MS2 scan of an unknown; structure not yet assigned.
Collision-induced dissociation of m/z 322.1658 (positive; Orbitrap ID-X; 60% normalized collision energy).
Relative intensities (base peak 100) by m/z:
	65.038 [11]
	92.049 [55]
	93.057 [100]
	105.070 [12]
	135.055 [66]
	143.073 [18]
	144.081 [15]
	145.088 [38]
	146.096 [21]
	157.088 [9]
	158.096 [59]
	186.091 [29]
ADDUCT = [M+H]+
FORMULA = C18H19N5O
SMILES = c1ccncc1CNC(=O)c1nnn(-c2ccc(C)cc2C)c1C
NAME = 1-(2,4-dimethylphenyl)-5-methyl-N-(pyridin-3-ylmethyl)-1H-1,2,3-triazole-4-carboxamide
